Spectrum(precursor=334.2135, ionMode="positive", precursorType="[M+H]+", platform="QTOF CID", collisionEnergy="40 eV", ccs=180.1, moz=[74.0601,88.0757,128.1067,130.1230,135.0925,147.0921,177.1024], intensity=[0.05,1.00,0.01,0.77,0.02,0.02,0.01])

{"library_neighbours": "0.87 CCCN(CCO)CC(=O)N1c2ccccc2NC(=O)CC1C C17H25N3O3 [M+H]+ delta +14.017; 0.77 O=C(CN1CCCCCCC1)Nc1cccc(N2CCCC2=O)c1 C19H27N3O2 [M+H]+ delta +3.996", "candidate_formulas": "C15H28FN3O4 (-0.5 ppm), C18H27N3O3 (+2.9 ppm), C16H24FN7 (-4.5 ppm), C11H24FN9O2 (+7.6 ppm), C23H27NO (-9.1 ppm); 18 CHNOPSFCl formulas within 10 ppm", "formula": "C18H27N3O3", "fragments": "130.1230 C7H16NO+, 88.0757 C4H10NO+, 74.0601 C3H8NO+", "smiles": "CCCCN(CCO)CC(=O)N1c2ccccc2NC(=O)CC1C", "name": "5-{2-[butyl(2-hydroxyethyl)amino]acetyl}-4-methyl-2,3,4,5-tetrahydro-1H-1,5-benzodiazepin-2-one"}
